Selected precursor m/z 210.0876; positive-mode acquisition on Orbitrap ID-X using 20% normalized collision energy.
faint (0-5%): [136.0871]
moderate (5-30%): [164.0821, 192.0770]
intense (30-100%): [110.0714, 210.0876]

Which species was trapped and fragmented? [M+H]+. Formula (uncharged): C9H11N3O3. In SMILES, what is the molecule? C1(C(=O)O)CC(=O)N(c2ccn(C)n2)C1.
